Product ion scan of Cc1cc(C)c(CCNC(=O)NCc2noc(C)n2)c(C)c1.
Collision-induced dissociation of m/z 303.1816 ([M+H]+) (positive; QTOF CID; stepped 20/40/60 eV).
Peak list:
mz = [147.1171, 145.1019, 132.0927, 131.0840, 119.0859, 117.0714, 116.0629, 114.0671, 107.0859, 105.0725, 91.0538]
y = [43, 5, 2, 4, 25, 15, 3, 100, 2, 5, 8]
label = ["C11H15+", "C11H13+", "C10H12+", "", "C9H11+", "C9H9+", "C9H8+", "C4H8N3O+", "C8H11+", "", "C7H7+"]
Collision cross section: 163.6
